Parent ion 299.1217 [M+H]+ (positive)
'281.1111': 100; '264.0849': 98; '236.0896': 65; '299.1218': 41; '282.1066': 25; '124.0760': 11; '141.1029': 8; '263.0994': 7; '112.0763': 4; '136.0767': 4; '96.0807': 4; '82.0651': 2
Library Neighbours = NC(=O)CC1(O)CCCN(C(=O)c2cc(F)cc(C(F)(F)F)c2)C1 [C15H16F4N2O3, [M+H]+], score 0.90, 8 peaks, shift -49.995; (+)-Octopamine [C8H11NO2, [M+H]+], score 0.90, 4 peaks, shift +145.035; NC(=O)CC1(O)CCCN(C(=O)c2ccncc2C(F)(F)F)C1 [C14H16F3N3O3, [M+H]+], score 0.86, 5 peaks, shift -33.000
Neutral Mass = 298.1140
Formula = C11H17F3N2O4
Precursor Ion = C11H18F3N2O4+
Fragments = 281.1111 C11H16F3N2O3+; 264.0849 C11H13F3NO3+; 263.0994 C11H14F3N2O2+; 236.0896 C10H13F3NO2+; 141.1029 C7H13N2O+; 124.0760 C7H10NO+; 112.0763 C6H10NO+; 96.0807 C6H10N+
Groups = amide; alcohol; piperidine; trifluoromethyl
Smiles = NC(=O)CC1(O)CCCN(C(=O)COCC(F)(F)F)C1
Instrument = Bruker timsTOF Pro 2
Collision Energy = 20 eV
Ccs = 156.7
